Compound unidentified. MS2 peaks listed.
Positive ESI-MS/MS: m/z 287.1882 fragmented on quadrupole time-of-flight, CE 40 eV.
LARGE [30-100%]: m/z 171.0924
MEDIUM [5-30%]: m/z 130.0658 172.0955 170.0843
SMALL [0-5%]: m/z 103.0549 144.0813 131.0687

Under [M+H]+, neutral M equals 287.1882 - 1.0073 = 286.1809 Da.
With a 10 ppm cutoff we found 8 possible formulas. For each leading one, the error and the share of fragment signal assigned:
C14H27N2O2P -0.3 ppm, 0%
C15H27ClN2O -0.9 ppm, 0%
C13H23FN4O2 +1.5 ppm, 10%
C16H22N4O +5.5 ppm, 89%
C16H30S2 +7.1 ppm, 0%
On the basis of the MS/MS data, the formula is C16H22N4O (+5.5 ppm; 8 rings and double bonds).
Major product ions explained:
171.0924 C11H11N2+, loss of C5H12N2O
170.0843 C11H10N2+, loss of C5H13N2O
Bond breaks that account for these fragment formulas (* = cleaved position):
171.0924 *C(c1ccccc1)c1nccn1C
170.0843 *C(c1ccccc1)c1nccn1C
The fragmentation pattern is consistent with C(C)(C)CNC(=O)NC(c1ccccc1)c1nccn1C, formula C16H22N4O.
